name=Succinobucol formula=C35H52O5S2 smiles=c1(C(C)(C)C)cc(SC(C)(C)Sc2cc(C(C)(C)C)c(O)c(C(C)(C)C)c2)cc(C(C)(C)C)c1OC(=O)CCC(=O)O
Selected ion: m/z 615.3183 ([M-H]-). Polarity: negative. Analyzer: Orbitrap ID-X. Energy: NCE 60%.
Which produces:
221.1001 (13, C13H17OS-), 236.1234 (100, C14H20OS-), 237.1313 (6, C14H21OS-), 277.1622 (29, C17H25OS-)
